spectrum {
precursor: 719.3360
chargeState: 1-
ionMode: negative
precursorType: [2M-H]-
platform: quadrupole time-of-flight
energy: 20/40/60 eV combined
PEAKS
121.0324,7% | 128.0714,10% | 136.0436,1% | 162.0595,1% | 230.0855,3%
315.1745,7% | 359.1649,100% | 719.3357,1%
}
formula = C16H28N2O5S
smiles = CCCCS(=O)(=O)N1CCC(C(=O)N2CCCCC2C(=O)O)CC1
